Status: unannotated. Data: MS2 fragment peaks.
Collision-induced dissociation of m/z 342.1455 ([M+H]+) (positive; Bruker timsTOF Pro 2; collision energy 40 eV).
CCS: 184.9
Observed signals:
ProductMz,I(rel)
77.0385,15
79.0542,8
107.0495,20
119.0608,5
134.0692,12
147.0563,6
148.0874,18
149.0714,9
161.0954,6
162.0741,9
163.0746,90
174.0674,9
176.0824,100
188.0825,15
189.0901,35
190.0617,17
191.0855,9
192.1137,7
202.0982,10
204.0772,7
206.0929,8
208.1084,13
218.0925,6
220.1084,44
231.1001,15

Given [M+H]+, one obtains M = 342.1455 - 1.0073 = 341.1382 Da.
At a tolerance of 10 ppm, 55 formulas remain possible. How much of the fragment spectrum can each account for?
C11H19N9O2S -0.1 ppm, 100%
C18H19N3O4 +2.0 ppm, 98%
C13H20ClN7O2 +4.5 ppm, 97%
C12H20N7O3P +5.0 ppm, 100%
C11H16FN9O3 +6.5 ppm, 100%
Candidate C18H19N3O4 preferred (+2.0 ppm, RDBE 11); candidates such as C11H19N9O2S achieve the same coverage only with more heteroatom kinds.
Fragment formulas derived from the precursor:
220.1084 C11H14N3O2+, loss of C7H6O2
190.0617 C9H8N3O2+, loss of C9H12O2
176.0824 C9H10N3O+, loss of C9H10O3
148.0874 C8H10N3+, loss of C10H10O4
107.0495 C7H7O+, loss of C11H13N3O3
Fragment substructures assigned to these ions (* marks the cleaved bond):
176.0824 *Cn1nc(-c2ccoc2C)cc1N*
107.0495 *COc1ccccc1
Taken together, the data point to Cc1occc1-c1cc(NC(=O)COc2ccccc2)n(CCO)n1 (C18H19N3O4).
